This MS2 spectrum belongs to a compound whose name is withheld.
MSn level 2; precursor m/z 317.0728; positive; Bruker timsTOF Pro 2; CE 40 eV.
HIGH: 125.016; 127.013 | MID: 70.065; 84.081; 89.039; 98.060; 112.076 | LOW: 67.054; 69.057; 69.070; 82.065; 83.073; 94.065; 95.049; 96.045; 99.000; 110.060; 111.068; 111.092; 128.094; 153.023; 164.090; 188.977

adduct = [M+H]+
formula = C13H17ClN2O3S
smiles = Cc1c(Cl)cccc1S(=O)(=O)NCC1(C)CCC(=O)N1
